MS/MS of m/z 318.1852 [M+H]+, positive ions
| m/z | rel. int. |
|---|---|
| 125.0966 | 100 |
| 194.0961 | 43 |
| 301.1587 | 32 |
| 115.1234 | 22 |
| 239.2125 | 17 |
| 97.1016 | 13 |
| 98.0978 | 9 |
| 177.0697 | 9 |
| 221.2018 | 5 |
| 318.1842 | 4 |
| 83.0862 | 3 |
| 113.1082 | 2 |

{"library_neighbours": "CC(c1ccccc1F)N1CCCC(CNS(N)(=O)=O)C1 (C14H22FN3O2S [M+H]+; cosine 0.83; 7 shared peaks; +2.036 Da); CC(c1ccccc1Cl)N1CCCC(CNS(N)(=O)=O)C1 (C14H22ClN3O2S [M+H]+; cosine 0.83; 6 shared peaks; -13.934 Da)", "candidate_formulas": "C14H25ClFN5 (-1.0 ppm), C14H27N3O3S (+1.9 ppm), C17H23F4N (+4.0 ppm), C16H25F2NO3 (-7.3 ppm), C15H28NO4P (+7.3 ppm); 20 CHNOPSFCl formulas within 10 ppm", "formula": "C14H27N3O3S", "precursor_ion": "C14H28N3O3S+", "fragments": "301.1587 C14H25N2O3S+; 239.2125 C14H27N2O+; 125.0966 C8H13O+; 115.1234 C6H15N2+; 97.1016 C7H13+", "smiles": "CC1(C)C(C(=O)N2CCCC(CNS(N)(=O)=O)C2)C1(C)C", "instrument": "Bruker timsTOF Pro 2", "collision_energy": "stepped 20/40/60 eV", "ccs": "172.0"}
